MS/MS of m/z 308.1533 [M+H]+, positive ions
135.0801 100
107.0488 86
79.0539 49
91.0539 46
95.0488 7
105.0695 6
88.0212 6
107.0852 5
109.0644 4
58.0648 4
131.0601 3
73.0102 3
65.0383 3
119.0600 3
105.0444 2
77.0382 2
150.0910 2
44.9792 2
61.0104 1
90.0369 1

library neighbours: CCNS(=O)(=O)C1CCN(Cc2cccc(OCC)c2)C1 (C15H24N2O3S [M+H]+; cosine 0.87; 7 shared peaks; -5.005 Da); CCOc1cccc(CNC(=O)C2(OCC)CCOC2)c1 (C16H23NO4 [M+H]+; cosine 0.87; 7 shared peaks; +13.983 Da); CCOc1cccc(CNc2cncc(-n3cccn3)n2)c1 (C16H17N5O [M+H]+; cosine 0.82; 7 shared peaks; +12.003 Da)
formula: C14H21N5OS
precursor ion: C14H22N5OS+
diagnostic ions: 91.0539 = benzyl/tropylium
smiles: CCOc1cccc(CNCCCSc2nnnn2C)c1
instrument: Orbitrap ID-X
collision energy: NCE 60
